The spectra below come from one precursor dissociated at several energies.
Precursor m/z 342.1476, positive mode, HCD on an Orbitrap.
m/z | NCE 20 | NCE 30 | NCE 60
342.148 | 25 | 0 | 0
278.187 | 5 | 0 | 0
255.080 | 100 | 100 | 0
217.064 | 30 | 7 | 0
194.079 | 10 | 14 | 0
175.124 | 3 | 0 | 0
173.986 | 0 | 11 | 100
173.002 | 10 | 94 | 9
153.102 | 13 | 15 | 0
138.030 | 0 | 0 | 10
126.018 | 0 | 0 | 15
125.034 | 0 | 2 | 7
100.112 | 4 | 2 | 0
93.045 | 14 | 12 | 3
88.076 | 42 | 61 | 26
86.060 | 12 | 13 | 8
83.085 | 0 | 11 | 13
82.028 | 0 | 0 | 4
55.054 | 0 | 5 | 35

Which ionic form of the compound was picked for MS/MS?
[M+H]+
So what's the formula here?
C15H23N3O4S
Suggested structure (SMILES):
O=C(NC1CCCCC1)c1cc(S(=O)(=O)N2CCOCC2)c[nH]1
